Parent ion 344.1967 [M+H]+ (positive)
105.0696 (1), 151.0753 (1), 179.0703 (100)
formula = C19H25N3O3
fragments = 179.0703 C10H11O3+
rdbe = 9
smiles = COc1cc(C)c(C(=O)N2CCCC2c2c(C)n[nH]c2C)cc1OC
instrument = Orbitrap ID-X
collision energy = NCE 30
